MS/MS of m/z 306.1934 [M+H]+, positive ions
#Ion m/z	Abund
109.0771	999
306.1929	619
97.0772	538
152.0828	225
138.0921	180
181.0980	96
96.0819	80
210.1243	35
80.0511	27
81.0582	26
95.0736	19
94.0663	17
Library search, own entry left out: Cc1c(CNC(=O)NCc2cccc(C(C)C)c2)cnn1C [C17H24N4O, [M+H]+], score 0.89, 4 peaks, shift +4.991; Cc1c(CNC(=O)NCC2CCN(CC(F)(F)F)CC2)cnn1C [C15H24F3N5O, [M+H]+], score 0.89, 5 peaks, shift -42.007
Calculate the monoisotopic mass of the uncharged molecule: 305.1852
What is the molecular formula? C15H23N5O2
Tentative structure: Cc1[nH]nc(C)c1CNC(=O)NC(CC)c1c(C)noc1C
MS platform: Bruker timsTOF Pro 2
CE: stepped 20/40/60 eV
CCS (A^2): 168.0
